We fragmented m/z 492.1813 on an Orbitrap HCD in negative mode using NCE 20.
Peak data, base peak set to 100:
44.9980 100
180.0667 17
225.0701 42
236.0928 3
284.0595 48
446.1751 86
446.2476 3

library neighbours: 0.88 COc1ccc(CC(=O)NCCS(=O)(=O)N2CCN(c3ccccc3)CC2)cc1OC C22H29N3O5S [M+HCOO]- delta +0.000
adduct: [M+HCOO]-
candidate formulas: C22H29N3O5S (+0.7 ppm), C17H32F3N3O3S2 (-1.4 ppm), C17H30ClN7O3S (+2.6 ppm), C20H26ClF4N5 (+4.0 ppm), C14H25F4N7O5 (-5.0 ppm); 83 CHNOPSFCl formulas within 5 ppm
formula: C22H29N3O5S
fragments: 446.1751 C22H28N3O5S-; 284.0595 C12H14NO5S-; 225.0701 C10H13N2O2S-; 180.0667 C9H10NO3-
smiles: O=S(=O)(CCCNC(=O)c1cc(OC)cc(OC)c1)N1CCN(c2ccccc2)CC1
